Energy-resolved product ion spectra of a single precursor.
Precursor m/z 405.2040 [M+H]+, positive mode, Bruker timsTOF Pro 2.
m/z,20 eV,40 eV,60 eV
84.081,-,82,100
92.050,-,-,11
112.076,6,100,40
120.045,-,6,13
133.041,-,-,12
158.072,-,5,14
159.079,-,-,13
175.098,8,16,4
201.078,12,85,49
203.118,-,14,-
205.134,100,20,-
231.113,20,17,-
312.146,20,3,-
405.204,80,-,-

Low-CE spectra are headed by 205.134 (C12H17N2O+); high-CE spectra are headed by 84.081 (C5H10N+).
Fragments	312.146 C16H18N5O2+; 231.113 C13H15N2O2+; 205.134 C12H17N2O+; 203.118 C12H15N2O+; 201.078 C10H9N4O+; 175.098 C9H11N4+; 159.079 C11H11O+; 158.072 C9H8N3+
Formula	C22H24N6O2
Smiles	c1(-n2cccn2)cc(CNC(=O)N2CCCC(C(=O)Nc3ccccc3)C2)ccn1
